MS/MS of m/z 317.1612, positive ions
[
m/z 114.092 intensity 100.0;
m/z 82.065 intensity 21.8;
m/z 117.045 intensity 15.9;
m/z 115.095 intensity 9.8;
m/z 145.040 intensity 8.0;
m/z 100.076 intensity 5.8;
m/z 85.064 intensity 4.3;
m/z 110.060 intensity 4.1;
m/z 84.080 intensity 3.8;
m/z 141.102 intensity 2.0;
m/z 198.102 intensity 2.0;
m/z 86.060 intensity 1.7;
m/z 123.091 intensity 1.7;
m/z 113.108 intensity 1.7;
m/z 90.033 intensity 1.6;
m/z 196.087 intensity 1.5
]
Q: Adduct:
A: [M+H]+
Q: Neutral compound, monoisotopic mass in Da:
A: 316.1535
Q: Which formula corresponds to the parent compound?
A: C16H20N4O3
Q: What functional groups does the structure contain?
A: amide; methoxy; nitrile; pyridine; pyrrolidine
Q: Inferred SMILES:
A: CNC(=O)C1(COC)CCCN1C(=O)Cc1ccc(C#N)nc1
Q: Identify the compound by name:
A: 1-[2-(6-cyanopyridin-3-yl)acetyl]-2-(methoxymethyl)-N-methylpyrrolidine-2-carboxamide
Q: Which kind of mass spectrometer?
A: Bruker timsTOF Pro 2
Q: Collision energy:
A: 40 eV
Q: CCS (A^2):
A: 176.6
